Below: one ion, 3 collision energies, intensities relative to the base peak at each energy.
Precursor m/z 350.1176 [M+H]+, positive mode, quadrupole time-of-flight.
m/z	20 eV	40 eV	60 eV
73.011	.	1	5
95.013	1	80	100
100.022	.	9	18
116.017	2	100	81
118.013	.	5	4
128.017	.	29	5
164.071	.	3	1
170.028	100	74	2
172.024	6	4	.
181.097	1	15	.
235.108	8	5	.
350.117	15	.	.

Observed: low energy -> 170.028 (C7H8NO2S+) base peak; high energy -> 95.013 (C5H3O2+) base peak.
Fragment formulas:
181.097 C9H13N2O2+; 170.028 C7H8NO2S+; 128.017 C5H6NOS+; 116.017 C4H6NOS+; 100.022 C4H6NS+; 95.013 C5H3O2+
What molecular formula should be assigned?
C16H19N3O4S
Canonical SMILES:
Cc1csc(=O)n1CCC(=O)N1CCN(C(=O)c2ccoc2)CC1
